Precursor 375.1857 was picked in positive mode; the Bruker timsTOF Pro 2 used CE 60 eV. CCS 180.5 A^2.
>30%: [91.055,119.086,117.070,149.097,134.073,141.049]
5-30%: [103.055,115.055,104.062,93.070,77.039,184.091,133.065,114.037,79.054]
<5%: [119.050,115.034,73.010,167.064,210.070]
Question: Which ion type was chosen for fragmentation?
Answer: [M+H]+
Question: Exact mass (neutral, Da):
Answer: 374.1776
Question: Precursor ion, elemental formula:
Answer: C19H27N4O2S+
Question: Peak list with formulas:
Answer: 119.086 C9H11+; 117.070 C9H9+; 91.055 C7H7+
Question: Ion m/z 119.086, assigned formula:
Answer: C9H11+
Question: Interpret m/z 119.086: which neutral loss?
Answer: C10H16N4O2S
Question: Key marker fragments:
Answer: 91.055 = benzyl/tropylium; 77.039 = phenyl
Question: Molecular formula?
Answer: C19H26N4O2S
Question: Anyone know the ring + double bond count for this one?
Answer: 9
Question: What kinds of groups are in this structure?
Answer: methoxy, urea, benzene ring, piperazine, thiazole
Question: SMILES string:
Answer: c1(C)csc(N2CCN(C(=O)NC(C)c3cc(C)ccc3OC)CC2)n1
